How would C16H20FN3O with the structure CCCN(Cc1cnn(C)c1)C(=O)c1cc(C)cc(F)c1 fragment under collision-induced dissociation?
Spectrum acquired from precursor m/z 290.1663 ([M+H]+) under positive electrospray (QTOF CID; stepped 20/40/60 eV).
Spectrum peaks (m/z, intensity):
83.029 5
95.061 100
109.045 23
136.056 3
137.040 37
290.167 70
CCS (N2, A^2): 177.3
